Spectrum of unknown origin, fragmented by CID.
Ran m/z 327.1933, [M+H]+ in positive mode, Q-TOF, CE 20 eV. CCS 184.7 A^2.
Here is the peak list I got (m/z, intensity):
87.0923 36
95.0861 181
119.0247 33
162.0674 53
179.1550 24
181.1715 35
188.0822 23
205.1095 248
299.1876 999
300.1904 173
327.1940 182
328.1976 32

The [M+H]+ assignment implies a neutral mass of 327.1933 - 1.0073 = 326.1860 Da.
33 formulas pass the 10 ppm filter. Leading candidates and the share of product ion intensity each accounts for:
C9H24ClFN10 +0.7 ppm, 87%
C17H22N6O +1.6 ppm, 84%
C17H30N2S2 +3.0 ppm, 67%
Tie-break: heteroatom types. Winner C17H22N6O (+1.6 ppm, RDBE 10); runner-up C9H24ClFN10 needs more element kinds.
Fragments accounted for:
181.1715 C11H21N2+, loss of C6H2N4O
95.0861 C7H11+, loss of C10H12N6O
87.0923 C4H11N2+, loss of C13H12N4O
Matched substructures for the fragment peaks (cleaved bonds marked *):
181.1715 *N1CCN(C2CC3CCC2C3)CC1
95.0861 *C1CC2CCC1C2
87.0923 *N1CCN(*)CC1
Structure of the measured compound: 1-{bicyclo[2.2.1]heptan-2-yl}-4-{[1,2,3,4]tetrazolo[1,5-a]pyridine-6-carbonyl}piperazine, C17H22N6O, O=C(c1ccc2nnnn2c1)N1CCN(C2CC3CCC2C3)CC1.
